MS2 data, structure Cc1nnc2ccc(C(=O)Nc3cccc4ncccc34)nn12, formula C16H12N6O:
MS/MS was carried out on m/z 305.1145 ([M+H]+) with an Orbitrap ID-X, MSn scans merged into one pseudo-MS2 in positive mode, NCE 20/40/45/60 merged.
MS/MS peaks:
m/z=63.023, I=3; m/z=89.038, I=12; m/z=116.049, I=16; m/z=128.049, I=11 (C9H6N+); m/z=129.045, I=4
m/z=134.060, I=14; m/z=135.066, I=21 (C6H7N4+); m/z=142.053, I=6 (C9H6N2+); m/z=143.060, I=11 (C9H7N2+); m/z=146.060, I=6
m/z=171.055, I=100 (C10H7N2O+); m/z=305.115, I=73 (C16H13N6O+)
